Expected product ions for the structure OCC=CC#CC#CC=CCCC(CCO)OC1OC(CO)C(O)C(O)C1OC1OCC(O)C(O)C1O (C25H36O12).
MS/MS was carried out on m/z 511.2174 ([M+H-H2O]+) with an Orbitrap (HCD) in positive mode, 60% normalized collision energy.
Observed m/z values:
|| m/e || Intensity ||
|| 67.0542 || 39.4 ||
|| 69.0336 || 28.5 ||
|| 71.0492 || 100.0 ||
|| 79.0544 || 47.7 ||
|| 81.0335 || 24.0 ||
|| 91.0544 || 65.9 ||
|| 95.0492 || 44.6 ||
|| 115.0544 || 32.6 ||
|| 117.0703 || 27.0 ||
|| 128.0625 || 55.1 ||
|| 129.0703 || 49.5 ||
|| 141.0704 || 29.9 ||
|| 145.0655 || 24.3 ||
|| 153.0704 || 28.9 ||
